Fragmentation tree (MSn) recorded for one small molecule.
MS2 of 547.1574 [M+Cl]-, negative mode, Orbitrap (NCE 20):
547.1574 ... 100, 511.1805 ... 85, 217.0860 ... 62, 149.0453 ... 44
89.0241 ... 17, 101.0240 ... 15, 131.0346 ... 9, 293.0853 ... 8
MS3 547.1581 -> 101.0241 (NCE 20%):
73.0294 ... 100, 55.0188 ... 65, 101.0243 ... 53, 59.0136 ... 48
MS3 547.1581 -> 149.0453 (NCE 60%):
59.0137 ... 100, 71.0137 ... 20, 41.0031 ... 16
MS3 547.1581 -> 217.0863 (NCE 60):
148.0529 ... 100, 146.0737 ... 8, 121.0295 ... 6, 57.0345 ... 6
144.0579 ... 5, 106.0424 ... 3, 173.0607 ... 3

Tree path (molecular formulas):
C24H32ClO12- -(C20H27ClO9)-> C4H5O3-
C24H32ClO12- -(C19H23ClO7)-> C5H9O5-
C24H32ClO12- -(C11H19ClO9)-> C13H13O3-
Formula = C24H32O12
Smiles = C=C(COC1OC(COC2OCC(O)(CO)C2O)C(O)C(O)C1O)C1Cc2cc(C(C)=O)ccc2O1
